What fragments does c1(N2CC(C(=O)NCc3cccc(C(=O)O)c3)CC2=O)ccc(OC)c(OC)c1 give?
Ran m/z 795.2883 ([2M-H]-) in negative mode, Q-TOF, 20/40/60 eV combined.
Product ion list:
low (up to 5%) at m/z 98.024 [C4H4NO2-]; 200.072 [C12H10NO2-]; 795.284.
mid (5 to 30%) at m/z 188.071 [C11H10NO2-]; 244.061 [C13H10NO4-].
high (over 30%) at m/z 232.061 [C12H10NO4-]; 397.140 [C21H21N2O6-].
Ion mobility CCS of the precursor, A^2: 275.7
